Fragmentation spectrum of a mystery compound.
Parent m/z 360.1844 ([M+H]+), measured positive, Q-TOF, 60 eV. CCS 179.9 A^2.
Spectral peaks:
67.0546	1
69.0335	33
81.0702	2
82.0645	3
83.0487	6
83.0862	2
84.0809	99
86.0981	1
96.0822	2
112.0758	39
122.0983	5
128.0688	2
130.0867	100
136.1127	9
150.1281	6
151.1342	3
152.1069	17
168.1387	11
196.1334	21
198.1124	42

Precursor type [M+H]+; M(neutral) = 360.1844 - 1.0073 = 359.1771 Da.
50 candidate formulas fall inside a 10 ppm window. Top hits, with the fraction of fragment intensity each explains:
C15H23F2N5O3 +0.6 ppm, 99%
C17H29NO5S +1.3 ppm, 97%
C18H22FN5O2 +3.8 ppm, 99%
Fragment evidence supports C17H29NO5S and C15H23F2N5O3 equally; accepted formula C17H29NO5S at +1.3 ppm with RDBE 4.
Top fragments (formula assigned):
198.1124 C10H16NO3+, loss of C7H14O2S
196.1334 C11H18NO2+, loss of C6H12O3S
168.1387 C10H18NO+, loss of C7H12O4S
152.1069 C9H14NO+, loss of C8H16O4S
136.1127 C9H14N+, loss of C8H16O5S
130.0867 C6H12NO2+, loss of C11H18O3S
112.0758 C6H10NO+, loss of C11H20O4S
84.0809 C5H10N+, loss of C12H20O5S
69.0335 C4H5O+, loss of C13H25NO4S
Cleaved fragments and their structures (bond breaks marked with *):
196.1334 *C(=O)C1(C)CCN(C(=O)C(*)C(C)C)C1
168.1387 *C(C(=O)N1CCC(*)(C)C1)C(C)C
130.0867 *N1CCC(C)(C(=O)O)C1
84.0809 *N1CCC(*)(C)C1
The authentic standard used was 1-[2-(cyclohexanesulfonyl)-3-methylbutanoyl]-3-methylpyrrolidine-3-carboxylic acid, C17H29NO5S, SMILES CC(C)C(C(=O)N1CCC(C)(C(=O)O)C1)S(=O)(=O)C1CCCCC1.
